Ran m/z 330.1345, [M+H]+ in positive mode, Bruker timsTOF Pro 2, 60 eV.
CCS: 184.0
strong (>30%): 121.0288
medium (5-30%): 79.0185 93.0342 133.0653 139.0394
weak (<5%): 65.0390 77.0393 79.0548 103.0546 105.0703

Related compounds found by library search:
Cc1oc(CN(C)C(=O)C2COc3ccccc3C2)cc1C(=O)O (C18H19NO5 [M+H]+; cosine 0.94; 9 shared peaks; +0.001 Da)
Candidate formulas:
C13H22F3NO3S (-0.1 ppm), C12H25Cl2N3O3 (-0.2 ppm), C14H15F4N5 (+2.6 ppm), C18H19NO5 (+2.7 ppm), C13H25F2NO2S2 (-6.8 ppm); 44 CHNOPSFCl formulas within 10 ppm
Elemental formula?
C18H19NO5
Connectivity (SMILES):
Cc1oc(CN(C)C(=O)Cc2ccc3c(c2)CCO3)cc1C(=O)O
